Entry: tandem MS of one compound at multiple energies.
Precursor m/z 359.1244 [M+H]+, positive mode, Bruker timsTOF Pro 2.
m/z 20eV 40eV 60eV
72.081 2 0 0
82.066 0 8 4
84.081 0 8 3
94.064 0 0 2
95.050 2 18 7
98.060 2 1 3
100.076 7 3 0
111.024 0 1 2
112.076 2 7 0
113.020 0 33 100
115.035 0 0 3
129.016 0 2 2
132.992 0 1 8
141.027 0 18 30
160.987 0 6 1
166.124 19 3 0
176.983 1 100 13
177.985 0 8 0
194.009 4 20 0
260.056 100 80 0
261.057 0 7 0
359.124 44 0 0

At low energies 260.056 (C11H12F2NO2S+) dominates the spectrum; 113.020 (C6H3F2+) does so at high energies.
{"fragments": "260.056 C11H12F2NO2S+, 194.009 C6H6F2NO2S+, 176.983 C6H3F2O2S+, 113.020 C6H3F2+", "formula": "C16H20F2N2O3S", "smiles": "C(NC(=O)C1(NS(=O)(=O)c2cccc(F)c2F)CCCC1)C1CC1"}
